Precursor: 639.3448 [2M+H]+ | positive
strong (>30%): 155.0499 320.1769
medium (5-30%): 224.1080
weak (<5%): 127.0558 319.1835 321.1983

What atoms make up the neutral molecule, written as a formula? C20H21N3O
Note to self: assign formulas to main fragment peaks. 320.1769 C20H22N3O+, 224.1080 C15H14NO+, 155.0499 C11H7O+
Propose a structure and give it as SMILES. Cc1n[nH]c(C)c1C1CCCN1C(=O)c1cccc2ccccc12
Compound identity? 3,5-dimethyl-4-[1-(naphthalene-1-carbonyl)pyrrolidin-2-yl]-1H-pyrazole
Instrument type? Bruker timsTOF Pro 2
Which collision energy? 40 eV
Collision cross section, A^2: 251.2
